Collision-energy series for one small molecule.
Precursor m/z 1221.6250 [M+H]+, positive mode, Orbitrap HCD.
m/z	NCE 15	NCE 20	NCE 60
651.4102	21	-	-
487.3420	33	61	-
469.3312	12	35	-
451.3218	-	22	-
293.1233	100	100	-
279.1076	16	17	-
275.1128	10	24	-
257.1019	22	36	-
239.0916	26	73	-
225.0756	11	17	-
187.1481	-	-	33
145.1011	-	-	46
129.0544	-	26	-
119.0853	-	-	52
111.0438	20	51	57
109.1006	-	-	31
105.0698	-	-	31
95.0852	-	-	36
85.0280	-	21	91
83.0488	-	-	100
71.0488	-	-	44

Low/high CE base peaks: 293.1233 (C12H21O8+) / 83.0488 (C5H7O+).
FRAGMENTS: 651.4102 C36H59O10+; 293.1233 C12H21O8+; 279.1076 C11H19O8+; 275.1128 C12H19O7+; 257.1019 C12H17O6+; 239.0916 C12H15O5+; 225.0756 C11H13O5+; 129.0544 C6H9O3+
FORMULA: C59H96O26
NP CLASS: Terpenoids; Triterpenoids
SMILES: CC1OC(OC2C(O)COC(OC3C(C)OC(OC4C(OC(=O)C56CCC(C)(C)CC5C5=CCC7C8(C)CC(O)C(OC9OC(C)C(O)C(O)C9O)C(C)(CO)C8CCC7(C)C5(C)CC6O)OC(C)C(O)C4O)C(O)C3O)C2O)C(O)C(O)C1O
